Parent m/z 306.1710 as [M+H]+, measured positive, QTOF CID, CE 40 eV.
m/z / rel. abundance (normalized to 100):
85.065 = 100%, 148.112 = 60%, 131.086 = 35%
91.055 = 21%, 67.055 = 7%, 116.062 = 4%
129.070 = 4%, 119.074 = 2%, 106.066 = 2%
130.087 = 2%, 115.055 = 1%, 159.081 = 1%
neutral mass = 305.1627
precursor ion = C17H24NO4+
fragments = 148.112 C10H14N+; 131.086 C10H11+; 85.065 C5H9O+
formula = C17H23NO4
rdbe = 7
groups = carboxylic acid; amide; benzene ring
smiles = CCC(CNC(=O)C1CCCCO1)(C(=O)O)c1ccccc1
